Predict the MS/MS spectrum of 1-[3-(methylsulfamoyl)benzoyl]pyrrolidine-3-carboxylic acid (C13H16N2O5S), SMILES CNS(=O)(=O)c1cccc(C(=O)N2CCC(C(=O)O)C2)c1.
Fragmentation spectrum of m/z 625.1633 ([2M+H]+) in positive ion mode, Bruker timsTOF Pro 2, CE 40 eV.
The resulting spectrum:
mz=98.060 | y=43
mz=198.021 | y=302
mz=267.032 | y=27
mz=313.085 | y=1000
